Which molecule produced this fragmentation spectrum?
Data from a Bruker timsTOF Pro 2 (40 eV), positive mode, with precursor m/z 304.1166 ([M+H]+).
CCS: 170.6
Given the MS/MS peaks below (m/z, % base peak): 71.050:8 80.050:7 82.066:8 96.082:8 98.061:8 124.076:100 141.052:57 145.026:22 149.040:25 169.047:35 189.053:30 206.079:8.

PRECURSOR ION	C14H17F3NO3+
FORMULA	C14H16F3NO3
RDBE	6
SMILES	O=C(NCCOc1cccc(C(F)(F)F)c1)C1(O)CCC1
